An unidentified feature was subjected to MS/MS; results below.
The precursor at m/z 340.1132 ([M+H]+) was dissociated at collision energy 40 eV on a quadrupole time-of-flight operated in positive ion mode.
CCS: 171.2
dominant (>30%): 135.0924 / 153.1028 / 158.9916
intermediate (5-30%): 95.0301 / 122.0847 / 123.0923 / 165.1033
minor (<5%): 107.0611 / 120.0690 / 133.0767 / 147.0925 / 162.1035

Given [M+H]+, one obtains M = 340.1132 - 1.0073 = 339.1059 Da.
Mass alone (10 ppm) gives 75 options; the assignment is C15H18FN3O3S, error +1.9 ppm, RDBE 8.
Diagnostic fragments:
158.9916 C6H4FO2S+, loss of C9H15N3O
153.1028 C8H13N2O+, loss of C7H6FNO2S
95.0301 C6H4F+, loss of C9H15N3O3S
The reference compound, c1ccc(F)c(S(=O)(=O)NCC2CCOC2c2nccn2C)c1, has the formula C15H18FN3O3S.
